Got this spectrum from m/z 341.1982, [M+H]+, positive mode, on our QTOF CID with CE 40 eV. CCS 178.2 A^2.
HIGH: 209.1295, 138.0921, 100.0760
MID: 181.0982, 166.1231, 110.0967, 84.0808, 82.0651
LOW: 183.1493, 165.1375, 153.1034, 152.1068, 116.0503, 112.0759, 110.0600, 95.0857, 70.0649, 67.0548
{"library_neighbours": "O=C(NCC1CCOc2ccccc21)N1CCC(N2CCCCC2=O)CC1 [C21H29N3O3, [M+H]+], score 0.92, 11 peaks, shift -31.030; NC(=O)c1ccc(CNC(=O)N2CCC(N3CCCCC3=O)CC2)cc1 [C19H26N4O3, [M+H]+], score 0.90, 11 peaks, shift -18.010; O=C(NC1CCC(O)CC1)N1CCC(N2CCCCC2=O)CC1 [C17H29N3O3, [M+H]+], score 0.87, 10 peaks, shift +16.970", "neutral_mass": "340.1899", "formula": "C19H24N4O2", "fragments": "209.1295 C11H17N2O2+; 181.0982 C9H13N2O2+; 166.1231 C10H16NO+; 138.0921 C8H12NO+; 100.0760 C5H10NO+", "smiles": "N#Cc1cccc(CNC(=O)N2CCC(N3CCCCC3=O)CC2)c1"}
